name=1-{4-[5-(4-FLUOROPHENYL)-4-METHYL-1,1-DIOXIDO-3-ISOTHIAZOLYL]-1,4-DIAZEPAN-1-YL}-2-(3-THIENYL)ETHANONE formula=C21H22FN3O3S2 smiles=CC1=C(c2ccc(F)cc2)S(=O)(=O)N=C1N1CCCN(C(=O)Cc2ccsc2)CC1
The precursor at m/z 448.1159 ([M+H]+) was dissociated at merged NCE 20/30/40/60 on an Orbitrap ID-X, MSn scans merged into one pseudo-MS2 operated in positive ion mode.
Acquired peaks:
{"msms": [[56.0494,11],[97.0104,46],[99.0915,7],[125.0053,8],[133.0447,7],[160.0555,7],[189.0822,17],[217.1136,13],[232.1246,6],[281.0756,11],[324.1175,100],[448.1156,25]]}
